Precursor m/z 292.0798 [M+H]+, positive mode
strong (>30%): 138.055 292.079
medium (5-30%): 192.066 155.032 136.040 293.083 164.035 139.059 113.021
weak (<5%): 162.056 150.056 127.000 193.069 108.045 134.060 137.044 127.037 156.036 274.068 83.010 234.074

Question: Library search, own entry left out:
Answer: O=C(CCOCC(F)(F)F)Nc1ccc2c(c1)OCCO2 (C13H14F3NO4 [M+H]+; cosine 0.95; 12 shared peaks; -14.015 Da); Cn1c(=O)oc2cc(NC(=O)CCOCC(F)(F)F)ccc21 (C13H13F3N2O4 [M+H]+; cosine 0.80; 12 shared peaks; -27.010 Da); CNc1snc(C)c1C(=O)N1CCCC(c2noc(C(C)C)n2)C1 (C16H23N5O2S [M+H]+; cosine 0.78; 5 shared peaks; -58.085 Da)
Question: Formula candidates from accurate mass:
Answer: C9H13F4NO5 (-1.6 ppm), C12H12F3NO4 (+2.3 ppm), C7H13ClF3N5O2 (+5.3 ppm); 43 CHNOPSFCl formulas within 10 ppm
Question: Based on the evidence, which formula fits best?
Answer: C12H12F3NO4
Question: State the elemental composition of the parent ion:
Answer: C12H13F3NO4+
Question: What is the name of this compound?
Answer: N-(1,3-dioxaindan-5-yl)-3-(2,2,2-trifluoroethoxy)propanamide
Question: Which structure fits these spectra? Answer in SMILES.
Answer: O=C(CCOCC(F)(F)F)Nc1ccc2c(c1)OCO2
Question: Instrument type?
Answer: Bruker timsTOF Pro 2
Question: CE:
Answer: 20 eV
Question: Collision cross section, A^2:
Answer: 158.1
